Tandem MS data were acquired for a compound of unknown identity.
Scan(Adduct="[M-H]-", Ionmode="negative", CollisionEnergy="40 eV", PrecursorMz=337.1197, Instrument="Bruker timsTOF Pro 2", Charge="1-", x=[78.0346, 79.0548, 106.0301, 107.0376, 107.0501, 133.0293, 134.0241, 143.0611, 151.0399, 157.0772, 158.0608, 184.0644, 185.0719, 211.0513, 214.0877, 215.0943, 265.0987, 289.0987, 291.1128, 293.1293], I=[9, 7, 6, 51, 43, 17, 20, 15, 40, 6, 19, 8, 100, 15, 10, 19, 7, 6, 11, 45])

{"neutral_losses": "CO2 (carbon dioxide) to 293.1293", "formula": "C19H18N2O4", "smiles": "O=C(O)C1CC=CCC1C(=O)Nc1ccc(Oc2ccncc2)cc1", "name": "6-{[4-(pyridin-4-yloxy)phenyl]carbamoyl}cyclohex-3-ene-1-carboxylic acid"}
